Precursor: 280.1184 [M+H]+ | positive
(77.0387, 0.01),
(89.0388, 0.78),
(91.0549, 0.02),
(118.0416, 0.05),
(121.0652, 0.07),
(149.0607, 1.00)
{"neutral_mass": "279.1107", "formula": "C14H17NO5", "fragments": "149.0607 C9H9O2+, 121.0652 C8H9O+, 118.0416 C8H6O+, 89.0388 C7H5+", "name": "4-[4-(methoxymethyl)benzoyl]morpholine-2-carboxylic acid", "smiles": "COCc1ccc(C(=O)N2CCOC(C(=O)O)C2)cc1", "instrument": "Bruker timsTOF Pro 2", "collision_energy": "40 eV"}
